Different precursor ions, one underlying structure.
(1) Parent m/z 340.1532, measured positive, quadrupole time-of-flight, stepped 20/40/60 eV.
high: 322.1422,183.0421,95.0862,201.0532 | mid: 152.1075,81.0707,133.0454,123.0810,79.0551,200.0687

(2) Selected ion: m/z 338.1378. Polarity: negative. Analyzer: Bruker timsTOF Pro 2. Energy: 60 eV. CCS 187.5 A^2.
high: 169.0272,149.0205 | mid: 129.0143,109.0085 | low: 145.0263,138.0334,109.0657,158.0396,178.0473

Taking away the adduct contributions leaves 339.1459 from 340.1532 as [M+H]+; 339.1451 from 338.1378 as [M-H]-.
What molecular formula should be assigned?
C18H20F3NO2
Q: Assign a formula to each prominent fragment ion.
from the [M+H]+ precursor, 322.1422 C18H19F3NO+, 183.0421 C10H6F3+, 152.1075 C9H14NO+, 95.0862 C7H11+, 81.0707 C6H9+
Assigned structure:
O=C(CC1CCCCC1O)NCC#Cc1ccc(C(F)(F)F)cc1
